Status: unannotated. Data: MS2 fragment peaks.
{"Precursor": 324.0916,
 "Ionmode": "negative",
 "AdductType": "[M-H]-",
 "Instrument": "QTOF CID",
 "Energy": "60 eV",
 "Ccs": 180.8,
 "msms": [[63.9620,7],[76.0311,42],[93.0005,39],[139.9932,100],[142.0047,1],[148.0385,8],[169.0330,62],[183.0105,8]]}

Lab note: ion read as [M-H]-, so M = 324.0916 + 1.0073 = 325.0989 Da.
There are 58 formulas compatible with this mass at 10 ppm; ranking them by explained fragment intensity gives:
C15H19NO5S +1.5 ppm, 100%
C10H20ClN5O3S +4.1 ppm, 100%
C9H20N5O4PS +4.7 ppm, 100%
C13H16FN5O2S -6.1 ppm, 100%
C13H21F2NO2S2 +2.2 ppm, 99%
Tie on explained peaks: C15H19NO5S vs C10H20ClN5O3S. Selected C15H19NO5S at +1.5 ppm, RDBE 7.
Fragment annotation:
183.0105 C8H7O3S-, loss of C7H11NO2
169.0330 C8H9O2S-, loss of C7H9NO3
139.9932 C6H4O2S-, loss of C9H14NO3
93.0005 C2H5O2S-, loss of C13H13NO3
76.0311 C6H4-, loss of C9H14NO5S
63.9620 O2S-, loss of C15H18NO3
Candidate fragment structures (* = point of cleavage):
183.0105 *CS(=O)(=O)c1ccc(C(*)=O)cc1
169.0330 *c1ccc(S(=O)(=O)CC)cc1
139.9932 *c1ccc(S(*)(=O)=O)cc1
93.0005 *S(=O)(=O)CC
Everything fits C(=O)(O)C1CCCN(C(=O)c2ccc(S(=O)(=O)CC)cc2)C1, a C15H19NO5S molecule.
